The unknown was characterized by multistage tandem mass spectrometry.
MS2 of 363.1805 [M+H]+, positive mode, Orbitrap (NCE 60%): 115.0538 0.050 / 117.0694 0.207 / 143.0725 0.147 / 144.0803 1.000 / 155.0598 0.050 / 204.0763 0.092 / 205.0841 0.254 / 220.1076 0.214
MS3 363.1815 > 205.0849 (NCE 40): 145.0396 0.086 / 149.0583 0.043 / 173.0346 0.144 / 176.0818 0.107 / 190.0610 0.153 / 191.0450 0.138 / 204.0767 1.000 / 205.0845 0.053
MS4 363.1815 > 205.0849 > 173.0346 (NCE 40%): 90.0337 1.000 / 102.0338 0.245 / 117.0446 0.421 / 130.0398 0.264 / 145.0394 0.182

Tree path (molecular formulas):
C21H23N4O2+ -(C11H12N)-> C10H11N3O2+ -(CH6N)-> C9H5N2O2+
Formula: C21H22N4O2
Class: Organoheterocyclic compounds > Indoles and derivatives > Indoles
Smiles: c12c(C(=O)NCCc3c[nH]c4ccccc34)cc(C(C)C)nc1onc2C
